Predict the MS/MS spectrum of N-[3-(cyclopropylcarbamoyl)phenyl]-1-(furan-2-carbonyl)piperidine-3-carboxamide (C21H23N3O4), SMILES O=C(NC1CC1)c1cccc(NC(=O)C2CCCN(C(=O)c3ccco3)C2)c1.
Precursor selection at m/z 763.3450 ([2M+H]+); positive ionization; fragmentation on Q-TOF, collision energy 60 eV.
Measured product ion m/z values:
{"peak_mz": [325.119,206.082,95.013,178.087,94.066,270.161,138.056,213.104,112.075,271.168],
 "height": [100,57,12,12,7,5,4,3,3,2],
 "ann": ["C18H17N2O4+","C11H12NO3+","C5H3O2+","C10H12NO2+","C6H8N+","C16H20N3O+","C7H8NO2+","C13H13N2O+","C6H10NO+",""]}
